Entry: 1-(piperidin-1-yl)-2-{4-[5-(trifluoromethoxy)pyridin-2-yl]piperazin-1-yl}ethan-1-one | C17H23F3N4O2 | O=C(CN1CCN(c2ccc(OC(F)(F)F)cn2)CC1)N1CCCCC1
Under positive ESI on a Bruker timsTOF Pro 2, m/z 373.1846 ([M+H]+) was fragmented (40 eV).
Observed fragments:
82.0652 15 C5H8N+
179.0437 7 C6H6F3N2O+
203.0433 6 C8H6F3N2O+
205.0591 96 C8H8F3N2O+
229.0589 6 C10H8F3N2O+
231.0747 79 C10H10F3N2O+
245.0775 12
260.1012 100 C11H13F3N3O+
Collision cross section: 192.3
